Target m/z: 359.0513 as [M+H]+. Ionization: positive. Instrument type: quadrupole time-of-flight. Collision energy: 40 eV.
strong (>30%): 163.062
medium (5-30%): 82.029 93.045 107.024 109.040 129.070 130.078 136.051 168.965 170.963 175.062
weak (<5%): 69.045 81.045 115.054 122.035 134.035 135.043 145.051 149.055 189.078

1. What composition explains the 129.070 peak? C10H9+
2. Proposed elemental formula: C16H15BrN4O
3. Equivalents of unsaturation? 11
4. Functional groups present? benzene ring; pyrimidine; aryl bromide
5. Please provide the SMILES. Cc1noc2ncnc(N3CC(Cc4ccccc4Br)C3)c12
